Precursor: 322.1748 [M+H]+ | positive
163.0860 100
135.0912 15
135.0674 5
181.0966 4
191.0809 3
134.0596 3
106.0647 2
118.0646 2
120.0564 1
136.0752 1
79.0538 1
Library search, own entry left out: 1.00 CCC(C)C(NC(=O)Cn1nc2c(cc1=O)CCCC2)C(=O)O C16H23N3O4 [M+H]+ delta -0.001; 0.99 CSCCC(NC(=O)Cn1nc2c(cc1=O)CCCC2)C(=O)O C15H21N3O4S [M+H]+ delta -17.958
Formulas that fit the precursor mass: C16H26ClF2NO (+1.3 ppm), C7H22F3N9S (+1.3 ppm), C11H24ClN7O2 (-1.5 ppm), C16H23N3O4 (-4.1 ppm), C19H25ClFN (+4.9 ppm); 13 CHNOPSFCl formulas within 5 ppm
Formula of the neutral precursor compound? C16H23N3O4
Annotated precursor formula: C16H24N3O4+
Putative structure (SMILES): CC(C)CC(NC(=O)Cn1nc2c(cc1=O)CCCC2)C(=O)O
MS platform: Orbitrap ID-X
CE: NCE 60
